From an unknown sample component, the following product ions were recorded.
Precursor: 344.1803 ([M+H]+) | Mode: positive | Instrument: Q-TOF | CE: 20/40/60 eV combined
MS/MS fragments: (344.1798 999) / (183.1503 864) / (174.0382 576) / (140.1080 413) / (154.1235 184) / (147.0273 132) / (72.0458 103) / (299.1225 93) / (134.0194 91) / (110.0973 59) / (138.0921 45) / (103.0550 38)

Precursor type [M+H]+; M(neutral) = 344.1803 - 1.0073 = 343.1730 Da.
Mass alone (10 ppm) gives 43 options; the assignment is C19H25N3OS, error +3.5 ppm, RDBE 9.
Interpretation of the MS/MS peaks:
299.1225 C17H19N2OS+, loss of dimethylamine or ethylamine (C2H7N)
183.1503 C10H19N2O+, loss of C9H7NS
174.0382 C10H8NS+, loss of C9H18N2O
154.1235 C9H16NO+, loss of C10H10N2S
140.1080 C8H14NO+, loss of C11H12N2S
138.0921 C8H12NO+, loss of C11H14N2S
110.0973 C7H12N+, loss of C12H14N2OS
72.0458 C3H6NO+, loss of C16H20N2S
Parts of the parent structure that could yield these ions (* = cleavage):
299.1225 *C(=O)CC1CCN(Cc2ncc(-c3ccccc3)s2)CC1
183.1503 *CN1CCC(CC(=O)N(C)C)CC1
174.0382 *Cc1ncc(-c2ccccc2)s1
154.1235 *CCC(CC*)CC(=O)N(C)C
Hence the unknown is CN(C)C(=O)CC1CCN(Cc2ncc(-c3ccccc3)s2)CC1, corresponding to C19H25N3OS.
